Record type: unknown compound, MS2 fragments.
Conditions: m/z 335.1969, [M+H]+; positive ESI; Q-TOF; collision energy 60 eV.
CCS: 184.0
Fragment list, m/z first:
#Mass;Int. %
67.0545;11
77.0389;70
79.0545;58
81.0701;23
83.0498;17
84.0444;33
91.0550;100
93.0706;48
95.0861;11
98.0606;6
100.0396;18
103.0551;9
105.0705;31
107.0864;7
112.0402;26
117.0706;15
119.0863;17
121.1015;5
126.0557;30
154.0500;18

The [M+H]+ assignment implies a neutral mass of 335.1969 - 1.0073 = 334.1896 Da.
Taking C18H26N2O4 from the 28 candidates at 10 ppm (+1.1 ppm error, RDBE 7).
Fragment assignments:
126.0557 C6H8NO2+, loss of C12H19NO2
105.0705 C8H9+, loss of C10H18N2O4
93.0706 C7H9+, loss of C11H18N2O4
91.0550 C7H7+, loss of C11H20N2O4
84.0444 C4H6NO+, loss of C14H21NO3
79.0545 C6H7+, loss of C12H20N2O4
77.0389 C6H5+, loss of C12H22N2O4
So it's C1CC2(C1)CN(C(=O)CCN1C(=O)CCC1=O)C2C1CCOCC1, which fits C18H26N2O4.
